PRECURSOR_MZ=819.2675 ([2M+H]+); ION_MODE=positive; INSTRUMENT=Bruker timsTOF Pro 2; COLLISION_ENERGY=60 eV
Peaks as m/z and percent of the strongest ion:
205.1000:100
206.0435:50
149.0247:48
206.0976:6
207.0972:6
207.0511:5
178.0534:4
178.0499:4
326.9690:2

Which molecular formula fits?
C18H23N3O6S
Identify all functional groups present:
amide, sulfone, tertiary amine, benzene ring, piperazine
Translate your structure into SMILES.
O=C(NCC(=O)N1CCN(C2CCS(=O)(=O)C2)CC1)c1ccc2c(c1)OCO2
